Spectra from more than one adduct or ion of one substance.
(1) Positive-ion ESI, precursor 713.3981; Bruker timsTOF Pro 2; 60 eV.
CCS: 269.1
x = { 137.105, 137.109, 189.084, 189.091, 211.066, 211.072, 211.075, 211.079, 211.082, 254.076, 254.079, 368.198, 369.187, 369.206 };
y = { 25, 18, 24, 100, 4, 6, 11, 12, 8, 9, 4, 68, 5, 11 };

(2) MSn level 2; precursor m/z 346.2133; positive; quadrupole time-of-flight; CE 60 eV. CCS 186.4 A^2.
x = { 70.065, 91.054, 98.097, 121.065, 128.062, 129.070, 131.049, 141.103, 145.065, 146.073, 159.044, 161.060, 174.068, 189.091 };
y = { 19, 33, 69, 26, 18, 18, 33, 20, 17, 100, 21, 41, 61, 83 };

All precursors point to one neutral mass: 345.2044 from 713.3981 as [2M+Na]+, 345.2060 from 346.2133 as [M+H]+.
1. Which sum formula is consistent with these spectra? C19H27N3O3
2. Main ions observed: from the [2M+Na]+ precursor, 254.079 C13H13NNaO3+; 189.091 C12H13O2+; 137.109 C8H13N2+; 137.105 C6H14N2Na+
3. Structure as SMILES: COc1ccc2oc(C(C)NC(=O)NC3CCN(C)CC3)c(C)c2c1
